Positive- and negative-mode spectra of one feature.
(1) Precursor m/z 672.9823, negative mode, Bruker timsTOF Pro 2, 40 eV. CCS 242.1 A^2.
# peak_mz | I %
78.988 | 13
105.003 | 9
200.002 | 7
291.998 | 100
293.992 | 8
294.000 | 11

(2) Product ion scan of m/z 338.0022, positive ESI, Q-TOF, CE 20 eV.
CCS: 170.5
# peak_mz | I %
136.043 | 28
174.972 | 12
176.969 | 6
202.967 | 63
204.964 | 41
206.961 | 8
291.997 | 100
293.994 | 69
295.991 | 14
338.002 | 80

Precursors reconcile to 336.9948 from 672.9823 as [2M-H]-, 336.9949 from 338.0022 as [M+H]+.
1. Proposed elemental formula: C12H13Cl2NO4S
2. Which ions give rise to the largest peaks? from the [2M-H]- precursor, 291.998 C11H12Cl2NO2S-, 105.003 C3H5O2S-, 78.988 CH3O2S-
3. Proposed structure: O=C(O)C(c1cccc(Cl)c1Cl)N1CCS(=O)(=O)CC1
4. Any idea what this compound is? 2-(2,3-dichlorophenyl)-2-(1,1-dioxo-1lambda6-thiomorpholin-4-yl)acetic acid
